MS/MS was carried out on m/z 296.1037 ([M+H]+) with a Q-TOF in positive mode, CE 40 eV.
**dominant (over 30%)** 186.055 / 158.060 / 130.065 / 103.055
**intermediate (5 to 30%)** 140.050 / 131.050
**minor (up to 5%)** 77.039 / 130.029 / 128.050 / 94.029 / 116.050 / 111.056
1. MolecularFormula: C16H13N3O3
2. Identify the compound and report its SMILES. Cc1nc(-c2ccco2)ccc1C(=O)Nc1ncccc1O
